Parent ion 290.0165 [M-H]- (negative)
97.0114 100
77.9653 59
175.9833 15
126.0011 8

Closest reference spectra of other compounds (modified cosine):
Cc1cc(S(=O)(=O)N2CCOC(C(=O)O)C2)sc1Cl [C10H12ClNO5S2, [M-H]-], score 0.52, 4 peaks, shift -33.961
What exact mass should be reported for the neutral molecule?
291.0235
Possible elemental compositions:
C10H13NO5S2 (+0.9 ppm), C9H11FN3O3PS (-1.7 ppm), C6H9F3N3O5P (+2.0 ppm), C12H10N3O2PS (+2.2 ppm); 56 CHNOPSFCl formulas within 10 ppm
Composition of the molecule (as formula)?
C10H13NO5S2
Structure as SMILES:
Cc1csc(S(=O)(=O)N2CCOC(C(=O)O)C2)c1
Instrument:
Bruker timsTOF Pro 2
Which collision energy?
60 eV
CCS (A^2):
156.2
